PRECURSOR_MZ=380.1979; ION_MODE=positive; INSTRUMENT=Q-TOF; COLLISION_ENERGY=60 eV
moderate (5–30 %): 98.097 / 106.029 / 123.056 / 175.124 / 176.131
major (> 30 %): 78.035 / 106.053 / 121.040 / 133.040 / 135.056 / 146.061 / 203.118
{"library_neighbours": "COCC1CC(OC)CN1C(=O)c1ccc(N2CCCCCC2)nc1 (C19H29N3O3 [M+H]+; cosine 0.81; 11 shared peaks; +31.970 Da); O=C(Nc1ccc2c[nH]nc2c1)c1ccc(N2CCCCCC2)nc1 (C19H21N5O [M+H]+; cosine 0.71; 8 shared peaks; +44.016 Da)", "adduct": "[M+H]+", "formula": "C22H25N3O3", "smiles": "COC(=O)c1ccc2c(c1)CCN2C(=O)c1ccc(N2CCCCCC2)nc1"}
